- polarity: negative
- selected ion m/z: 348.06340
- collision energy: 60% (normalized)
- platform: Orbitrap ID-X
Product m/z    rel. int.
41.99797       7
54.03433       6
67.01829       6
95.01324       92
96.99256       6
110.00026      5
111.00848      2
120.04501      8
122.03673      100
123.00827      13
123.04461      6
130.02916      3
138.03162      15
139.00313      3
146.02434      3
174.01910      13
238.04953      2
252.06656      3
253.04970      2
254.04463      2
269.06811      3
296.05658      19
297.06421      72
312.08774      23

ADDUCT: [M+Cl]-
FORMULA: C17H15NO5
CLASS: Isocoumarans
SMILES: COc1cc(OC)cc(C(=O)Nc2ccc3c(c2)COC3=O)c1
